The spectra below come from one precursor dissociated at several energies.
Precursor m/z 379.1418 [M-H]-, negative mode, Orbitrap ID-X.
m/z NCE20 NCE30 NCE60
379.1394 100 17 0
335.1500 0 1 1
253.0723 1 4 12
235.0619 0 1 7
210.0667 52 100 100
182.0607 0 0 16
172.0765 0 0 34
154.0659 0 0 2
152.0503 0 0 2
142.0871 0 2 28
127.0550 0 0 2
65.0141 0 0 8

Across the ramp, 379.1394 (C20H19N4O4-) is the base peak at the low end and 210.0667 (C12H8N3O-) at the high end.
Q: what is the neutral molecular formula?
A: C20H20N4O4
Q: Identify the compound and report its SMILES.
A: O=C(NC1CCCCC1C(=O)O)c1c[nH]n2c(=O)cc(-c3ccccc3)nc12
